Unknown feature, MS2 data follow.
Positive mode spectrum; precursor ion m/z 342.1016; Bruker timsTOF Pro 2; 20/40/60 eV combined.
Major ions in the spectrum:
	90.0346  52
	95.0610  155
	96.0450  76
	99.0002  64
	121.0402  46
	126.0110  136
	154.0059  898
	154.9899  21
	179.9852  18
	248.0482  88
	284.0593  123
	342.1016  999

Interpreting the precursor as [M+H]+ gives M = 342.1016 - 1.0073, i.e. 341.0943 Da.
formula_candidates=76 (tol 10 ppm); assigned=C18H16ClN3O2; error=+3.6 ppm; rdbe=12
Annotated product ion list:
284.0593 C15H11ClN3O+, loss of C3H6O
248.0482 C13H11ClNO2+, loss of C5H6N2
154.0059 C7H5ClNO+, loss of C11H12N2O
126.0110 C6H5ClN+, loss of C12H12N2O2
95.0610 C5H7N2+, loss of C13H10ClNO2
Structural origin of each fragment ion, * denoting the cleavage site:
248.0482 *C(=O)c1ccc(NC(=O)CCCC#C)cc1Cl
126.0110 *Nc1ccc(*)c(Cl)c1
95.0610 *Nc1cccnc1
Conclusion: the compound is c1ccc(NC(=O)c2ccc(NC(=O)CCCC#C)cc2Cl)cn1, formula C18H16ClN3O2.
